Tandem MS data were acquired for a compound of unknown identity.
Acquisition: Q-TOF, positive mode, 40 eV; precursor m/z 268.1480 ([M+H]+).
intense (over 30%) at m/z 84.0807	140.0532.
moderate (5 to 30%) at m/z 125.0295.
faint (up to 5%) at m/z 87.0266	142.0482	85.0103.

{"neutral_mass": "267.1405", "precursor_ion": "C13H22N3OS+", "fragments": "140.0532 C7H10NS+, 125.0295 C6H7NS+, 84.0807 C5H10N+", "formula": "C13H21N3OS", "rdbe": "5", "groups": "amide; secondary amine; piperidine; thiazole", "smiles": "CCc1cnc(C(C)NC(=O)C2CCCCN2)s1"}
